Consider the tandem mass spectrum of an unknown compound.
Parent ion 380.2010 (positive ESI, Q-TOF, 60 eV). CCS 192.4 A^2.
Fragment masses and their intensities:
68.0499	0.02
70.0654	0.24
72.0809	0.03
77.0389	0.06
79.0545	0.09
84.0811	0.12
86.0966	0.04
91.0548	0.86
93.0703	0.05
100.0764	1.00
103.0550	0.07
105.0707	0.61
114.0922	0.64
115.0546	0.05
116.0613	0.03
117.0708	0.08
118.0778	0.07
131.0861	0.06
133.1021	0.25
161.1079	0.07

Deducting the [M+H]+ adduct from the precursor gives 380.2010 - 1.0073 = 379.1937 Da.
Accurate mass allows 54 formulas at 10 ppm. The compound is C19H29N3O3S (+2.0 ppm, 7 rings plus double bonds).
Interpretation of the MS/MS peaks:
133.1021 C10H13+, loss of C9H17N3O3S
114.0922 C6H12NO+, loss of C13H18N2O2S
105.0707 C8H9+, loss of C11H21N3O3S
100.0764 C5H10NO+, loss of C14H20N2O2S; methylene-morpholinium
91.0548 C7H7+, loss of C12H23N3O3S; benzyl/tropylium
84.0811 C5H10N+, loss of C14H20N2O3S
70.0654 C4H8N+, loss of C15H22N2O3S
Fragment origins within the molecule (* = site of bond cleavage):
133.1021 *c1ccc(C(C)CC)cc1
114.0922 *CCN1CCOCC1
105.0707 *c1ccc(C(*)C)cc1
100.0764 *CN1CCOCC1
With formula C19H29N3O3S, the structure that explains the spectrum is CCC(C)c1ccc(S(=O)(=O)N(CCC#N)CCN2CCOCC2)cc1.
